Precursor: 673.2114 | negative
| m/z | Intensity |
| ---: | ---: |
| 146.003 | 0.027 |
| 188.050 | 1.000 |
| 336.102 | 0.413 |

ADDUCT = [2M-H]-
FORMULA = C15H19N3O4S
SMILES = CC(C)n1cnc(S(=O)(=O)NCc2ccc(CC(=O)O)cc2)c1
INSTRUMENT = Bruker timsTOF Pro 2
COLLISION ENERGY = 20/40/60 eV combined
CCS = 234.8
